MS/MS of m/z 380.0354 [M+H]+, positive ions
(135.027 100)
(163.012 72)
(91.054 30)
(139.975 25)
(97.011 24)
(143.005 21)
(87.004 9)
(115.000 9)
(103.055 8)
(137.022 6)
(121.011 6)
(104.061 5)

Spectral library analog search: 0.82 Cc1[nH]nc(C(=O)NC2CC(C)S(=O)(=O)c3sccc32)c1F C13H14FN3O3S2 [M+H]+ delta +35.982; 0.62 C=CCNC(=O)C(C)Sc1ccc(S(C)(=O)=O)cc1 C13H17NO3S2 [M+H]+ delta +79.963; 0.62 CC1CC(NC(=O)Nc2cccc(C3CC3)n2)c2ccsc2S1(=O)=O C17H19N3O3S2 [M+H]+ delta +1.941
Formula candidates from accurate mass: C13H12F3N3O3S2 (+2.4 ppm), C21H14ClNS2 (+6.6 ppm), C17H15Cl2N3OS (-8.4 ppm); 173 CHNOPSFCl formulas within 10 ppm
Elemental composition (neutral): C13H12F3N3O3S2
Which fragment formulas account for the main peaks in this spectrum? 163.012 C5H2F3N2O+; 143.005 C5HF2N2O+; 97.011 C5H5S+
SMILES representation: FC(F)(F)c1cc(C(=O)NC2CC(C)S(=O)(=O)c3sccc32)[nH]n1
MS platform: Bruker timsTOF Pro 2
CE: 60 eV
CCS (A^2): 178.1
